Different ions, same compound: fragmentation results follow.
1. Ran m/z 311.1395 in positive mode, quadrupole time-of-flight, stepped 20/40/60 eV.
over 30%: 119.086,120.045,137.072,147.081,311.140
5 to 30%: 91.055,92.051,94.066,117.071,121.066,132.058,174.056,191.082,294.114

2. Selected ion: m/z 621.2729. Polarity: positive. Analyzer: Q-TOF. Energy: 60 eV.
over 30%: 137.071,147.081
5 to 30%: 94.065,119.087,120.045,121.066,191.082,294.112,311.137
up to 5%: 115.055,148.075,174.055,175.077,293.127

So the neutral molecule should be 310.1322 from 311.1395 as [M+H]+; 310.1328 from 621.2729 as [2M+H]+.
FORMULA	C18H18N2O3
FRAGMENTS	from the [M+H]+ precursor, 147.081 C10H11O+; 137.072 C7H9N2O+; 120.045 C7H6NO+; 119.086 C9H11+; 91.055 C7H7+
SMILES	Cc1ccc2c(c1)CCC(C(=O)Nc1ccc(C(N)=O)cc1)O2
NAME	N-(4-carbamoylphenyl)-6-methyl-3,4-dihydro-2H-1-benzopyran-2-carboxamide
